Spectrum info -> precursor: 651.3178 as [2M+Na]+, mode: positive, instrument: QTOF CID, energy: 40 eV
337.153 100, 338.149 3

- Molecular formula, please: C18H22N2O3
- Molecular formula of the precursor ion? C36H44N4NaO6+
- Formula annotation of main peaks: 337.153 C18H22N2NaO3+
